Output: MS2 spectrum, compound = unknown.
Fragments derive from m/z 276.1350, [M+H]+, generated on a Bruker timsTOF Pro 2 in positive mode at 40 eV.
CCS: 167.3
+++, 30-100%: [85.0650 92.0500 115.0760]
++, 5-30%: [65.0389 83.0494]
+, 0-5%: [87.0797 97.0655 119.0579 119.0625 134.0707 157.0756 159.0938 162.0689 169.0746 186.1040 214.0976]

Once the [M+H]+ adduct is accounted for, M = 276.1350 - 1.0073 = 275.1277 Da.
10 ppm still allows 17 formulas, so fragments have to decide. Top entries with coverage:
C11H18FN3O4 -1.5 ppm, 99%
C14H17N3O3 +2.7 ppm, 98%
C12H22NO4P -3.3 ppm, 99%
C9H18ClN7O +5.8 ppm, 97%
C8H18N7O2P +6.4 ppm, 100%
Rather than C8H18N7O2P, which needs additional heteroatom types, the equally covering C14H17N3O3 is selected (+2.7 ppm, RDBE 8).
Annotated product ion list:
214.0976 C12H12N3O+, loss of C2H6O2
115.0760 C6H11O2+, loss of C8H7N3O
92.0500 C6H6N+, loss of C8H12N2O3
85.0650 C5H9O+, loss of C9H9N3O2
83.0494 C5H7O+, loss of C9H11N3O2
65.0389 C5H5+, loss of C9H13N3O3
Bond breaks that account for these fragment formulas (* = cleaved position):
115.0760 *C1(OC)CCOCC1
92.0500 *c1cccc(C)n1
85.0650 *C1(*)CCOCC1
83.0494 *C1(*)CCOCC1
What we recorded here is 2-[5-(4-methoxyoxan-4-yl)-1,2,4-oxadiazol-3-yl]-6-methylpyridine, with formula C14H17N3O3 and SMILES Cc1cccc(-c2noc(C3(OC)CCOCC3)n2)n1.
